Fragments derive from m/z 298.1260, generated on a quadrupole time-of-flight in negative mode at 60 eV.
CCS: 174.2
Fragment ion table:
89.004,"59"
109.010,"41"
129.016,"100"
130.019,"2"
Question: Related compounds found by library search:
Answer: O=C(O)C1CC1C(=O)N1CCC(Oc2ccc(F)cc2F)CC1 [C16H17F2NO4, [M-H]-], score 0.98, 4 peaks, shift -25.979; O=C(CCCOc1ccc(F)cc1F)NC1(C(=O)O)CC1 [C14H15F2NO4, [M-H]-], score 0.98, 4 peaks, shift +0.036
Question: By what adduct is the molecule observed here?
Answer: [M-H]-
Question: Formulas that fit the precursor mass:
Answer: C15H19F2NO3 (-0.1 ppm), C11H18FN7S (+1.4 ppm), C18H21NOS (-3.7 ppm); 28 CHNOPSFCl formulas within 10 ppm
Question: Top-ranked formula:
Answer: C15H19F2NO3
Question: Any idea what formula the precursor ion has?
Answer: C15H18F2NO3-
Question: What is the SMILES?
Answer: CCC(C(=O)O)N1CCC(Oc2ccc(F)cc2F)CC1
